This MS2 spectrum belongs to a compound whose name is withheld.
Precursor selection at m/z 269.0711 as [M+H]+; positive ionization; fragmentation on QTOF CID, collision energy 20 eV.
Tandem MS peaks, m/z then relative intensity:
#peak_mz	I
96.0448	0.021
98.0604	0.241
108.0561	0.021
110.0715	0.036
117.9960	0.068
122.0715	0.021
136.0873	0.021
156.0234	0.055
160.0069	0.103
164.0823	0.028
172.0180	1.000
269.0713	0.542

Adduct [M+H]+ -> M = 269.0711 - 1.0073 = 268.0638 Da
35 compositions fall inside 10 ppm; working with C10H12N4O3S (+3.0 ppm; RDBE 7).
Identify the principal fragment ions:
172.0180 C5H6N3O2S+, loss of C5H7NO
160.0069 C5H6NO3S+, loss of C5H7N3
156.0234 C5H6N3OS+, loss of C5H7NO2
117.9960 C3H4NO2S+, loss of C7H9N3O
98.0604 C5H8NO+, loss of C5H5N3O2S
Structural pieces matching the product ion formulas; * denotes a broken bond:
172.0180 *S(=O)(=O)Nc1nccc(C)n1
160.0069 *S(=O)(=O)c1c(C)noc1C
98.0604 *c1c(C)noc1C
Our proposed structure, c1cnc(NS(=O)(=O)c2c(C)noc2C)nc1C, matches the formula C10H12N4O3S.
